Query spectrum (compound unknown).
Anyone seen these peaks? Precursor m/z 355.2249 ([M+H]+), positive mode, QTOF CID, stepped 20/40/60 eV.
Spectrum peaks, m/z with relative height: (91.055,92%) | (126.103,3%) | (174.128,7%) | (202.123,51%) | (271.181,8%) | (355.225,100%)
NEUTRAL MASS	354.2168
FRAGMENTS	271.181 C17H23N2O+; 202.123 C13H16NO+; 91.055 C7H7+
FORMULA	C19H26N6O
GROUPS	amide; primary amine; tertiary amine; benzene ring; piperidine; pyrrolidine
SMILES	C(c1ccccc1)N1CCC(C(=O)N2CC(N)C(n3ccnn3)C2)CC1
